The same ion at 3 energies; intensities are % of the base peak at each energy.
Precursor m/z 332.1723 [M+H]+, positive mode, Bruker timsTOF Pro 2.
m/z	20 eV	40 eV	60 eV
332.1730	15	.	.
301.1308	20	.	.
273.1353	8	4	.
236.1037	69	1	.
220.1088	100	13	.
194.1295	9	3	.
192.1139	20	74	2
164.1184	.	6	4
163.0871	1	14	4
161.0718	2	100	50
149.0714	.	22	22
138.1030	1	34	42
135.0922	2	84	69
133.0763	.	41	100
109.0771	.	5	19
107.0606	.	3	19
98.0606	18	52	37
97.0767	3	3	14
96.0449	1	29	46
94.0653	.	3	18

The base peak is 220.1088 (C11H14N3O2+) when the collision energy is low and 133.0763 (C8H9N2+) when it is high.
fragments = 301.1308 C15H17N4O3+; 236.1037 C11H14N3O3+; 220.1088 C11H14N3O2+; 192.1139 C10H14N3O+; 163.0871 C9H11N2O+; 161.0718 C9H9N2O+; 149.0714 C8H9N2O+; 138.1030 C7H12N3+
formula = C16H21N5O3
smiles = Cc1cc(CNC(=O)C2CC(=O)N(C)C2c2cnn(C)c2C)on1
